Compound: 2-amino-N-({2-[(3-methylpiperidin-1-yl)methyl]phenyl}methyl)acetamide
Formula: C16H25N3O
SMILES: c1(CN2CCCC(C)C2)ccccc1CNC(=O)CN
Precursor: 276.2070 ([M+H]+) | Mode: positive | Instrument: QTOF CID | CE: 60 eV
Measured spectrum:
large (above 30% of base peak):
77.040,91.055,93.071,105.071,117.058,120.082,132.082
medium (5-30%):
79.056,103.055,118.066,131.074
small (below 5%):
90.048,115.055,130.066
Ion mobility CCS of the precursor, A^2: 164.9
